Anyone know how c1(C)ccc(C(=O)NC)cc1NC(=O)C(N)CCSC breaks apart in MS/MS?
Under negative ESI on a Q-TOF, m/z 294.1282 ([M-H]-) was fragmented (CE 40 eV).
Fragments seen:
strong (>30%): 99.056 [C4H7N2O-] 132.045 [C8H6NO-] 163.086 [C9H11N2O-] 189.065 [C10H9N2O2-]
medium (5-30%): 106.065 [C7H8N-] 116.051 [C8H6N-] 118.066 [C8H8N-] 132.051 163.092 175.088 [C10H11N2O-] 189.102 [C11H13N2O-] 189.108
